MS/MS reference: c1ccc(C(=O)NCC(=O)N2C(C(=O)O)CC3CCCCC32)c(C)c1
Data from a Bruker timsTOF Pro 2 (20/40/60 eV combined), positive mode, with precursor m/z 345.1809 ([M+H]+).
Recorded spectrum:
{"mz_array": [74.0239,81.0702,91.0544,119.0497,124.1126,170.1184,176.0715,225.0800], "intensity_array": [63,33,419,635,276,1000,69,29]}
